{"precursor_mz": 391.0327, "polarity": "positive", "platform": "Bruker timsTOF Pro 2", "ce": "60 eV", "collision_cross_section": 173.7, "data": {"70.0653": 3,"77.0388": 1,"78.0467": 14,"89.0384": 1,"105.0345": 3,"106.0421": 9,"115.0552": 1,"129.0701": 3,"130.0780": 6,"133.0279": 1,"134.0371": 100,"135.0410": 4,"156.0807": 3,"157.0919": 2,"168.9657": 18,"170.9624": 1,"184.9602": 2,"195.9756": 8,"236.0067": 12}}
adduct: [M+H]+
neutral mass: 390.0249
precursor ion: C14H20BrN2O4S+
fragments: 236.0067 C11H11BrN+, 195.9756 C8H7BrN+, 168.9657 C7H6Br+, 134.0371 C8H6O2+, 106.0421 C7H6O+, 78.0467 C6H6+
diagnostic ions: 70.0653 = pyrrolinium (proline/pyrrolidine immonium)
formula: C14H19BrN2O4S
rdbe: 6
groups: carboxylic acid, tertiary amine, sulfonamide, benzene ring, pyrrolidine, aryl bromide
smiles: CCNS(=O)(=O)C1CCN(C(C(=O)O)c2ccccc2Br)C1
